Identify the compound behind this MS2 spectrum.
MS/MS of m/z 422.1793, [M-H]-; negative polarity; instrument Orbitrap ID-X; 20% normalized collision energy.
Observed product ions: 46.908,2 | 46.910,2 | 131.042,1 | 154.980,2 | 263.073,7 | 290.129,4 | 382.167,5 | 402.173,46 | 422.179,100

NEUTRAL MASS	423.1882
FORMULA	C20H24F3N5O2
GROUPS	amide; tertiary amine; benzene ring; piperidine; pyrazole; aryl fluoride
SMILES	CC1CCCCN1CC(=O)Nc1ccc(F)c(NC(=O)c2cnn(C)c2C(F)F)c1
